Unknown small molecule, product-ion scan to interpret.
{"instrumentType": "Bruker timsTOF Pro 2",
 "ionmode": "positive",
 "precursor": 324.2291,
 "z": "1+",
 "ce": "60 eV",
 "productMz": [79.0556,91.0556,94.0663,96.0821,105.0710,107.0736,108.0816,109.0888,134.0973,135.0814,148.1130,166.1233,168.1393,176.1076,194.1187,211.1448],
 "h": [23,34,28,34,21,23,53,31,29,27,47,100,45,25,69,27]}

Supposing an [M+H]+ ion, M works out to 324.2291 - 1.0073 = 323.2218 Da.
Considering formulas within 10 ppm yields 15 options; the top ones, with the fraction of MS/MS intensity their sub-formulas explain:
C17H29N3O3 +2.9 ppm, 96%
C15H26FN7 -4.8 ppm, 69%
C10H26FN9O2 +7.7 ppm, 55%
C12H27F2N7O -8.3 ppm, 35%
C22H29NO -9.6 ppm, 81%
m/z 194.1187 -> C11H16NO2+ (from C17H29N3O3); no match within C22H29NO.
Consensus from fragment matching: C17H29N3O3 (+2.9 ppm error, RDBE 5).
Going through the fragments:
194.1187 C11H16NO2+, loss of C6H14N2O
168.1393 C10H18NO+, loss of C7H12N2O2
166.1233 C10H16NO+, loss of C7H14N2O2
148.1130 C10H14N+, loss of C7H16N2O3
134.0973 C9H12N+, loss of C8H18N2O3
109.0888 C7H11N+, loss of C10H19N2O3
108.0816 C7H10N+, loss of C10H20N2O3
96.0821 C6H10N+, loss of C11H20N2O3
91.0556 C7H7+, loss of C10H23N3O3
Bond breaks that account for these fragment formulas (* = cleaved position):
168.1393 *CN1CCC(C2OCCC2*)CC1
166.1233 *CN1CCC(C2OCCC2*)CC1
96.0821 *CN1CCC(*)CC1
Annotation: C1CCCN(C(=O)CN2CCC(C3OCCC3C(N)=O)CC2)C1, C17H29N3O3
